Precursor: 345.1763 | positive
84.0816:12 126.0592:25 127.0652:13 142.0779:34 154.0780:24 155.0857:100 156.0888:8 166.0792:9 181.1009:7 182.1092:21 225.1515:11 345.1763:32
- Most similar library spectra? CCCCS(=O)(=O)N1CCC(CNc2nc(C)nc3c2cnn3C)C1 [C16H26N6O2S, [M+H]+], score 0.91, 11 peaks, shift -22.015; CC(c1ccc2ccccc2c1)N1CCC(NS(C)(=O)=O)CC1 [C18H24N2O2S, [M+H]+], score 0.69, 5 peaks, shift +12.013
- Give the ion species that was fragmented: [M+H]+
- Which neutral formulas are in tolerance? C13H19F3N8 (+1.6 ppm), C15H25FN4O2S (+2.3 ppm), C10H28N6O3S2 (+7.5 ppm), C9H26Cl2N10 (-8.3 ppm); 48 CHNOPSFCl formulas within 10 ppm
- Elemental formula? C15H25FN4O2S
- Top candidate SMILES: CCCCS(=O)(=O)N1CCC(CNc2ncnc(CC)c2F)C1
- Instrument: Bruker timsTOF Pro 2
- Collision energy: 40 eV
- Collision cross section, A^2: 175.9
